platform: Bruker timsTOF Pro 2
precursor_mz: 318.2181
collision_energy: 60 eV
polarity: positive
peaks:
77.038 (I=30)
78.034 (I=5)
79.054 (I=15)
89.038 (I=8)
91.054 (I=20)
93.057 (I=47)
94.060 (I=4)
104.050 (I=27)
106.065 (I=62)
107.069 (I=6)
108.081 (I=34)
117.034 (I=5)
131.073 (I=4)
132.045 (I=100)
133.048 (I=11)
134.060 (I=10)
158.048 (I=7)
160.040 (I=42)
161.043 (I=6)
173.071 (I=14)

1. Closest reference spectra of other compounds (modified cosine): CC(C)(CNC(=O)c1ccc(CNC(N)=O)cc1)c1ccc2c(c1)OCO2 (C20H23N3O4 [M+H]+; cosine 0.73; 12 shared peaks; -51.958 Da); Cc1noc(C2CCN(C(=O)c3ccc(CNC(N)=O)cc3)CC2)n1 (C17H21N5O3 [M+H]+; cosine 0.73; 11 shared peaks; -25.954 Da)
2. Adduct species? [M+H]+
3. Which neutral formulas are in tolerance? C18H27N3O2 (+1.6 ppm), C8H25F2N9O2 (+2.8 ppm), C17H32ClNO2 (-4.2 ppm), C16H26F3N3 (+9.3 ppm); 12 CHNOPSFCl formulas within 10 ppm
4. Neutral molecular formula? C18H27N3O2
5. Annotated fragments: 160.040 C9H6NO2+; 132.045 C8H6NO+; 108.081 C7H10N+; 106.065 C7H8N+; 104.050 C7H6N+; 93.057 C6H7N+; 91.054 C7H7+; 77.038 C6H5+
6. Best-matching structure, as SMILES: Cc1ccc(NC(=O)NC2CCCC2)cc1C(=O)N(C)C(C)C
